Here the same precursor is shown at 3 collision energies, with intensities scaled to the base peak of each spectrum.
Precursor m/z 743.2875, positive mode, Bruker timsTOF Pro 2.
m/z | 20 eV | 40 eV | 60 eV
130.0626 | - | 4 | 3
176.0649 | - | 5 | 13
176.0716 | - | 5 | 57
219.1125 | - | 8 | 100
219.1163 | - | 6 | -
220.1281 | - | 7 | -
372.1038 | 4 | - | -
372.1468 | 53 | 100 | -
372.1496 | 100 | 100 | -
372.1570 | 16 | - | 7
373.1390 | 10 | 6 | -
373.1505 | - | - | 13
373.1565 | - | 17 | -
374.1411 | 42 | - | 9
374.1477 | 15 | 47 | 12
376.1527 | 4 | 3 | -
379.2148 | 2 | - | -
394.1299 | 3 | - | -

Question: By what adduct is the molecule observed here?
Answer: [2M+H]+
Question: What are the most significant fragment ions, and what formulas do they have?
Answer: 372.1468 C20H23ClN3O2+, 219.1125 C12H15N2O2+, 176.0716 C10H10NO2+
Question: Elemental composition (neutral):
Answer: C20H22ClN3O2
Question: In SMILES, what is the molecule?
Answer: O=C(c1cc2c([nH]c1=O)CCCC2)N1CCNCC1c1cccc(Cl)c1
Question: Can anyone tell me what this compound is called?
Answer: 3-[2-(3-chlorophenyl)piperazine-1-carbonyl]-1,2,5,6,7,8-hexahydroquinolin-2-one
